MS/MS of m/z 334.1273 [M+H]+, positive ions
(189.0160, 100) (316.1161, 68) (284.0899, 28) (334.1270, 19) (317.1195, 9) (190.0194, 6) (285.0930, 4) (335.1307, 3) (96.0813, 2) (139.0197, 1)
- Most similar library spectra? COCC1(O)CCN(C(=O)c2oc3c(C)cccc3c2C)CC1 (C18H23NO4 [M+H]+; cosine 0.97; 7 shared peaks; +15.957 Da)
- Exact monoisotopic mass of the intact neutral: 333.1188
- Anyone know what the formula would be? C15H18F3NO4
- Exercise: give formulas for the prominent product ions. 316.1161 C15H17F3NO3+, 284.0899 C14H13F3NO2+, 189.0160 C8H4F3O2+
- Identity: 1-[4-(difluoromethoxy)-2-fluorobenzoyl]-4-(methoxymethyl)piperidin-4-ol
- Structure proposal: COCC1(O)CCN(C(=O)c2ccc(OC(F)F)cc2F)CC1
- Instrument: Bruker timsTOF Pro 2
- Energy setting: 20 eV
- Collision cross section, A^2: 174.3
